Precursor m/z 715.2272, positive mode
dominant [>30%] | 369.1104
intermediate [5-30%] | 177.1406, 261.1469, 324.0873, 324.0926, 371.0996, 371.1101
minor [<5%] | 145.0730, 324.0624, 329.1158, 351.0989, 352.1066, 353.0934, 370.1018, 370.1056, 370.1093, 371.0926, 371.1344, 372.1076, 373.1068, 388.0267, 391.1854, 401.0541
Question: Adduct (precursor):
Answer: [2M+Na]+
Question: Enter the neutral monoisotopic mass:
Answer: 346.1197
Question: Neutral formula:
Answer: C17H19ClN4O2
Question: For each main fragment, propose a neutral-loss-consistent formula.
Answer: 324.0873 C16H16ClN3NaO+; 145.0730 C7H10N2Na+
Question: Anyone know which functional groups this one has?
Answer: amide, benzene ring, pyridine, aryl chloride
Question: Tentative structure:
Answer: CN(C)c1ccnc(C(=O)NC(C)(C(N)=O)c2cccc(Cl)c2)c1
Question: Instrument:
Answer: Bruker timsTOF Pro 2
Question: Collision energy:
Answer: 60 eV
Question: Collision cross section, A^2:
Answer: 264.8
